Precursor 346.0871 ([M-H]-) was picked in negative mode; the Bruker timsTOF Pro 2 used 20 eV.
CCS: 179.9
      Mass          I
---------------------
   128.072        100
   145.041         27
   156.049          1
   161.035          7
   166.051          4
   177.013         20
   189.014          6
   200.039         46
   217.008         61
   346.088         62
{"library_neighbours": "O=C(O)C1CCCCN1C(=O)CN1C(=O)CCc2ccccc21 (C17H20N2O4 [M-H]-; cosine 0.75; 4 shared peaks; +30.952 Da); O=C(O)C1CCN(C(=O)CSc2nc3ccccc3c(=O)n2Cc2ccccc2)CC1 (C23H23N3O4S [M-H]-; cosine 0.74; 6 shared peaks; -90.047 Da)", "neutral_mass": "347.0940", "formula": "C16H17N3O4S", "fragments": "217.008 C10H5N2O2S-; 200.039 C8H10NO3S-; 177.013 C8H5N2OS-; 145.041 C8H5N2O-; 128.072 C6H10NO2-", "name": "1-{2-[(5-phenyl-1,3,4-oxadiazol-2-yl)sulfanyl]acetyl}piperidine-4-carboxylic acid", "smiles": "O=C(O)C1CCN(C(=O)CSc2nnc(-c3ccccc3)o2)CC1"}
